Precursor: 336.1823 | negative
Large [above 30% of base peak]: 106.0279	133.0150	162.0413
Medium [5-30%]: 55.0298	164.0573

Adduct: [M-H]-
Formula: C19H23N5O
Fragments: 162.0413 C6H4N5O-; 133.0150 C5HN4O-; 106.0279 C4H2N4-
Smiles: Cc1ccc(C2(CNc3nc4[nH]ncc4c(=O)[nH]3)CCCC2)c(C)c1
Instrument: Orbitrap ID-X
Collision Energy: NCE 60%
